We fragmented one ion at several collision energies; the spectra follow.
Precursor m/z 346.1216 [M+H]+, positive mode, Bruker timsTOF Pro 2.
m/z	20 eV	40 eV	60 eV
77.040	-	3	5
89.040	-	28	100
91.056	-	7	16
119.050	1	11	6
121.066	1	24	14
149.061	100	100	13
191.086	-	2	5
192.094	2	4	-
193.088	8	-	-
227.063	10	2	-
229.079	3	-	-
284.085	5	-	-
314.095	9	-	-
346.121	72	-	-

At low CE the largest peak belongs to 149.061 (C9H9O2+); by high CE, 89.040 (C7H5+) is largest.
{"formula": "C19H20ClNO3", "smiles": "C1CN(C(=O)c2cccc(COC)c2)CC(c2cccc(Cl)c2)O1", "name": "2-(3-chlorophenyl)-4-[3-(methoxymethyl)benzoyl]morpholine"}
